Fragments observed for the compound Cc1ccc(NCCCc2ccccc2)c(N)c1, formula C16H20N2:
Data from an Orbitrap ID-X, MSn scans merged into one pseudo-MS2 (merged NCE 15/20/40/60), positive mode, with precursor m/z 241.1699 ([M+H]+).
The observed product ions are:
241.1700 999 C16H21N2+
122.0837 695 C7H10N2+
91.0541 277 C7H7+
123.0915 140 C7H11N2+
121.0759 123 C7H9N2+
106.0650 120 C7H8N+
105.0572 71 C7H7N+
79.0542 62 C6H7+
78.0463 54 C6H6+
